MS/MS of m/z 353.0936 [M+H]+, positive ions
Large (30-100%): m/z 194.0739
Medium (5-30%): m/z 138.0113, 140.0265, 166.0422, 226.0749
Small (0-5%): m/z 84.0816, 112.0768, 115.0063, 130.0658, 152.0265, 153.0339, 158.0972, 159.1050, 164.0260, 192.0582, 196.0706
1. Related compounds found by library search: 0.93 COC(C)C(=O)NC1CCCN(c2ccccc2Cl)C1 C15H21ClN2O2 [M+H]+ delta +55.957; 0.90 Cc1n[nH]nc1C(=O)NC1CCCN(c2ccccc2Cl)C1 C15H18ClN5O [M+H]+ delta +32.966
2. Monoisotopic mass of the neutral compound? 352.0858
3. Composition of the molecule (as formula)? C16H18Cl2N4O
4. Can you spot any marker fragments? 84.0816 = tetrahydropyridinium (piperidine type)
5. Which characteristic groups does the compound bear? amide; aniline nitrogen; benzene ring; piperidine; pyrazole; aryl chloride
6. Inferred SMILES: O=C(Cn1cc(Cl)cn1)NC1CCCN(c2ccccc2Cl)C1
7. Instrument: Bruker timsTOF Pro 2
8. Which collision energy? 40 eV
9. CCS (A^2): 179.6
